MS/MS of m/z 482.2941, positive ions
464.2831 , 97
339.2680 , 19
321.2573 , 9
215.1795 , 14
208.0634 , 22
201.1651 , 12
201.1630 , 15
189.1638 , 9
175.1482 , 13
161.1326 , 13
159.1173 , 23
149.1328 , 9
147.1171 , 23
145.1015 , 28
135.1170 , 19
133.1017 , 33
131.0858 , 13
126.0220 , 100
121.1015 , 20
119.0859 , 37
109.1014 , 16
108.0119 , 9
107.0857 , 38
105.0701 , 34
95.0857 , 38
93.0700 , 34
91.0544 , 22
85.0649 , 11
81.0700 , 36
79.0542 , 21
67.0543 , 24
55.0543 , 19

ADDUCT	[M+H-H2O]+
NEUTRAL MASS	499.2968
CANDIDATE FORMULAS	C24H39F2N5O4 (+0.8 ppm), C26H45NO6S (+1.3 ppm), C22H44F3N5S2 (-3.3 ppm); 52 CHNOPSFCl formulas within 5 ppm
FORMULA	C26H45NO6S
CLASS	Bile acids, alcohols and derivatives
NP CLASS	Terpenoids; Steroids; Cholane steroids
SMILES	CC(CCC(=O)NCCS(=O)(=O)O)C1CCC2C3C(O)CC4CC(O)CCC4(C)C3CCC12C
INSTRUMENT	Orbitrap ID-X
COLLISION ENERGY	merged NCE 15/20/60
